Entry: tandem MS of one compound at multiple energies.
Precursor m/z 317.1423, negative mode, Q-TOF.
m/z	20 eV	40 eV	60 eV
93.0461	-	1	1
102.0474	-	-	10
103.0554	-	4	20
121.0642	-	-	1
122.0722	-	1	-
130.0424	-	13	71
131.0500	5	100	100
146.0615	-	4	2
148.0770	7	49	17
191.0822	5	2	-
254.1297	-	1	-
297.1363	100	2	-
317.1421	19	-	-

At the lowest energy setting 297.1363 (C16H17N4O2-) is the base peak; at the highest, 131.0500 (C9H7O-) is.
ADDUCT	[M-H]-
FRAGMENTS	297.1363 C16H17N4O2-; 148.0770 C9H10NO-; 131.0500 C9H7O-; 103.0554 C8H7-
FORMULA	C16H19FN4O2
SMILES	O=C(NCc1cnn(CCF)c1)NC1CCc2c(O)cccc21
